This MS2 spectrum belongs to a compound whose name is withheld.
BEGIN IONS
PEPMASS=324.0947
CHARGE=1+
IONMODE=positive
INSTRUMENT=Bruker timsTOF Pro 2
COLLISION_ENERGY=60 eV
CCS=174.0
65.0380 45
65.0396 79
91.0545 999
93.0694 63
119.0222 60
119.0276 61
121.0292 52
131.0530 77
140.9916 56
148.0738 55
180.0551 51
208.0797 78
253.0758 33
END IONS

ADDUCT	[M+H]+
NEUTRAL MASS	323.0882
PRECURSOR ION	C15H13F3N3O2+
DIAGNOSTIC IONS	91.0545 = benzyl/tropylium
FORMULA	C15H12F3N3O2
GROUPS	amide; nitrile; benzene ring; trifluoromethyl
SMILES	C(#N)c1c[nH]c(C(=O)NCc2ccc(OCC(F)(F)F)cc2)c1
